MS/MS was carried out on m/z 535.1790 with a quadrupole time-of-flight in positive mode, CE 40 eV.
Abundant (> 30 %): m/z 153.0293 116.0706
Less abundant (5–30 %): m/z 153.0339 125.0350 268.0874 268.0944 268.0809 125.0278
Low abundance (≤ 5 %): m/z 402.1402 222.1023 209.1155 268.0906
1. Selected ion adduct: [2M+H]+
2. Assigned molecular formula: C11H13N3O5
3. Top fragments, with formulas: 268.0944 C11H14N3O5+, 153.0293 C6H5N2O3+, 125.0350 C5H5N2O2+, 116.0706 C5H10NO2+
4. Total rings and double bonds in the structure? 7
5. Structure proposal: O=C(O)CN(C(=O)Cn1ccc(=O)[nH]c1=O)C1CC1
